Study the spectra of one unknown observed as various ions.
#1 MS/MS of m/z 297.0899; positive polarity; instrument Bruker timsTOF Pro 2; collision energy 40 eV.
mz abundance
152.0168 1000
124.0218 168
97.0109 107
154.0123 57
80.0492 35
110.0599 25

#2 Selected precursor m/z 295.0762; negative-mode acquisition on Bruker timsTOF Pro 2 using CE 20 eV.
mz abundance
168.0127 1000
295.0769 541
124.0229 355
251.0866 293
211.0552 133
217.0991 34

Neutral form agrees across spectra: 296.0826 from 297.0899 as [M+H]+, 296.0835 from 295.0762 as [M-H]-.
Question: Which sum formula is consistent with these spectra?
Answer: C13H16N2O4S
Question: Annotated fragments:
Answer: from the [M+H]+ precursor, 152.0168 C7H6NOS+, 124.0218 C6H6NS+, 80.0492 C5H6N+
Question: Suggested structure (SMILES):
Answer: O=C(O)CC1CN(C(=O)c2csc(C3CC3)n2)CCO1
Question: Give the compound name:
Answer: 2-[4-(2-cyclopropyl-1,3-thiazole-4-carbonyl)morpholin-2-yl]acetic acid
